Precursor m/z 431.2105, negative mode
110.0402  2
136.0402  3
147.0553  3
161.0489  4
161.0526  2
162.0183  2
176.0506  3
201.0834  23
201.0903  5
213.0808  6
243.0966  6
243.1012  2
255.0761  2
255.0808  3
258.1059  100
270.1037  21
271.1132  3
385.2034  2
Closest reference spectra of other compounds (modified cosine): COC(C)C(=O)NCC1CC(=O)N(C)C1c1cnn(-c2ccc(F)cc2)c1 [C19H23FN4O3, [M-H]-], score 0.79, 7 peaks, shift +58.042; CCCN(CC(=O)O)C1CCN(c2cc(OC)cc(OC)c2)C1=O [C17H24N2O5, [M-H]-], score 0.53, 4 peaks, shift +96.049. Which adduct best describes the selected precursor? [M+HCOO]-. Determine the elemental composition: C21H27FN4O2. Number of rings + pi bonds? 10. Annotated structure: CC(C)CCC(=O)NCC1CC(=O)N(C)C1c1cnn(-c2ccc(F)cc2)c1. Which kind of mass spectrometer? Bruker timsTOF Pro 2. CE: 40 eV. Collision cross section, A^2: 203.5.
